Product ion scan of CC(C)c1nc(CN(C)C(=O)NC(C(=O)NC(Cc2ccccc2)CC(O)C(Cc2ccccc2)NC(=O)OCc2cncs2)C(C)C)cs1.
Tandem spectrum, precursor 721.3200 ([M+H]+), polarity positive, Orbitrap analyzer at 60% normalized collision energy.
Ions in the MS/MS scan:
+++ (30-100%) at m/z 140.0528 [C7H10NS+].
++ (5-30%) at m/z 70.9948	98.0057 [C4H4NS+]	158.0635	197.0746 [C9H13N2OS+].
+ (0-5%) at m/z 91.0540 [C7H7+]	171.0953 [C8H15N2S+].
